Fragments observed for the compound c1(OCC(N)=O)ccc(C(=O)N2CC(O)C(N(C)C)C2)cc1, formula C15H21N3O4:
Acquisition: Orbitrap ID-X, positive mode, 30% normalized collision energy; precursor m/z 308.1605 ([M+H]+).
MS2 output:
120.044 34 "C7H6NO+", 121.028 197 "C7H5O2+", 145.076 114, 178.050 999 "C9H8NO3+", 308.159 29 "C15H22N3O4+"
